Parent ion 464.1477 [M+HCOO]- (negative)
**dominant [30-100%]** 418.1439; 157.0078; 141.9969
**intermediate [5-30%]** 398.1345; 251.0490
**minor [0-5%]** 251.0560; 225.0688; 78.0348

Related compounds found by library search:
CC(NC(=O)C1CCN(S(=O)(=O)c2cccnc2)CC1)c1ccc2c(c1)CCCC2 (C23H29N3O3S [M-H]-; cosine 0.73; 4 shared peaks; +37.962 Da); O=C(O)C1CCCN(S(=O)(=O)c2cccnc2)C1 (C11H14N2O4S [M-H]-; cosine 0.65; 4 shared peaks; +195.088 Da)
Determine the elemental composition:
C18H24F3N3O3S
Parent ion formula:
C19H25F3N3O5S-
Fragment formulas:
418.1439 C18H23F3N3O3S-; 157.0078 C5H5N2O2S-; 141.9969 C5H4NO2S-
rdbe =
7
What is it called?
1-(pyridine-3-sulfonyl)-N-[4-(trifluoromethyl)cyclohexyl]piperidine-4-carboxamide
Structure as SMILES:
O=C(NC1CCC(C(F)(F)F)CC1)C1CCN(S(=O)(=O)c2cccnc2)CC1
MS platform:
Bruker timsTOF Pro 2
Collision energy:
40 eV
CCS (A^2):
202.2
